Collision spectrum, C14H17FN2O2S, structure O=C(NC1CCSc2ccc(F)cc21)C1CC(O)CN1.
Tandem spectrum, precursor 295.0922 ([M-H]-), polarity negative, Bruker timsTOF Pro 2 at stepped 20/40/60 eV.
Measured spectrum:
faint (≤ 5 %): [141.018 [C7H6FS-] 156.030 [C7H7FNS-] 196.061 [C10H11FNS-] 224.055 [C11H11FNOS-]]
moderate (5–30 %): [127.002 [C6H4FS-] 140.010 [C7H5FS-] 151.997 [C7H3FNS-] 154.013 [C7H5FNS-] 168.029 [C8H7FNS-] 182.045 [C9H9FNS-]]
intense (> 30 %): [267.061 [C12H12FN2O2S-] 295.093 [C14H16FN2O2S-]]
